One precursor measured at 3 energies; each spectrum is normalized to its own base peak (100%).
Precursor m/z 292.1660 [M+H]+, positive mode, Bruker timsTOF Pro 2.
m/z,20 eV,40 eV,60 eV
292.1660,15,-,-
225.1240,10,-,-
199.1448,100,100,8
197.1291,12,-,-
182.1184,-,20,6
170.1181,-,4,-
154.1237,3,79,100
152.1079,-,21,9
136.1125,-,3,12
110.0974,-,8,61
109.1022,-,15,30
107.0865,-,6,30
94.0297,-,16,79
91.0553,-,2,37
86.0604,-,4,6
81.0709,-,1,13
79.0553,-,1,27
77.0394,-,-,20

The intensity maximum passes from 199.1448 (C10H19N2O2+) at low energy to 154.1237 (C9H16NO+) at high energy.
Assigned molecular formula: C15H21N3O3
Structure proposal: NC(=O)C1CCC(C2CCN(C(=O)c3ccc[nH]3)CC2)O1
